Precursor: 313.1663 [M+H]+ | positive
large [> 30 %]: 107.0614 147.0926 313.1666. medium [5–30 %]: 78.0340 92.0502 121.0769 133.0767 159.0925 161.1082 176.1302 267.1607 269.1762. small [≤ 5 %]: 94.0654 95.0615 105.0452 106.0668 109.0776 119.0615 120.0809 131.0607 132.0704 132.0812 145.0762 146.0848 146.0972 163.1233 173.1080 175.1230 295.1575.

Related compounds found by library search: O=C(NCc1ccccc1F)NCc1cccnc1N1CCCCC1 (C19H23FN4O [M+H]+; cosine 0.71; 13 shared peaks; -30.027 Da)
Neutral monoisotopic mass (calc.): 312.1586
Give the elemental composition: C17H20N4O2
Major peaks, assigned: 147.0926 C9H11N2+; 121.0769 C7H9N2+; 107.0614 C6H7N2+
Q: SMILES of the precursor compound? Cc1cccc(NCC2CCN(c3cccc(C(=O)O)n3)C2)n1
What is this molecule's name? 6-(3-{[(6-methylpyridin-2-yl)amino]methyl}pyrrolidin-1-yl)pyridine-2-carboxylic acid
Which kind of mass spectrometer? Bruker timsTOF Pro 2
Collision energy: stepped 20/40/60 eV
CCS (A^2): 167.9
